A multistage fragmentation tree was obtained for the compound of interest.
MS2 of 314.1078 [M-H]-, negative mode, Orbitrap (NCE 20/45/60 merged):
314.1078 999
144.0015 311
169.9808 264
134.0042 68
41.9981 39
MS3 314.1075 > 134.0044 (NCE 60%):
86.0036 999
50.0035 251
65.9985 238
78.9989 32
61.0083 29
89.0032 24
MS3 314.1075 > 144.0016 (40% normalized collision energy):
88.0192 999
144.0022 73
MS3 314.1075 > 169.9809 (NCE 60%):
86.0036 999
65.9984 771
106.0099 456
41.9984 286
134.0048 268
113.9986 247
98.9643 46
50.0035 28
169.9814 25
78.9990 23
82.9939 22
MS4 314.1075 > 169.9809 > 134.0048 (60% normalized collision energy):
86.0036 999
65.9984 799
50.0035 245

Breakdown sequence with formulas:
C14H18ClFN3O2- -(C7H17ClN2O)-> C7HFNO-
C14H18ClFN3O2- -(C8H14N2O2)-> C6H4ClFN-
C14H18ClFN3O2- -(C7H16N2O)-> C7H2ClFNO- -(ClH)-> C7HFNO-
Q: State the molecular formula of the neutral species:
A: C14H19ClFN3O2
Q: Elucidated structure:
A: CC(O)CN1CCN(C(=O)Nc2cc(F)cc(Cl)c2)CC1
